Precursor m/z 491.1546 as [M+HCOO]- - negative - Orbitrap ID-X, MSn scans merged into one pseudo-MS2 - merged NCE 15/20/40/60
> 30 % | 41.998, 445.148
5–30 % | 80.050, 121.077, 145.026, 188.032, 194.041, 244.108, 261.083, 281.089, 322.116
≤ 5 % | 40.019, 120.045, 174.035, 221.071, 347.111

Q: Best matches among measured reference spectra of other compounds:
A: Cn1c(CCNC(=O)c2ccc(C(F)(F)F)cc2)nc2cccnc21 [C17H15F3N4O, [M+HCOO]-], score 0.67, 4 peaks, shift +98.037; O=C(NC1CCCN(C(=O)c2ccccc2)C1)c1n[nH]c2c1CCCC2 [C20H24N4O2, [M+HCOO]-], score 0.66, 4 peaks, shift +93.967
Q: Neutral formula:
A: C22H21F3N4O3
Q: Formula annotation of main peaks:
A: 445.148 C22H20F3N4O3-; 121.077 C7H9N2-; 41.998 CNO-
Q: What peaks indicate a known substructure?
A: 41.998 = cyanate
Q: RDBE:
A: 13
Q: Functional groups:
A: amide, benzene ring, piperidine, furan, pyrazole, trifluoromethyl
Q: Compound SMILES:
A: O=C(NCc1ccco1)c1cc(C2CCN(C(=O)c3cccc(C(F)(F)F)c3)CC2)[nH]n1
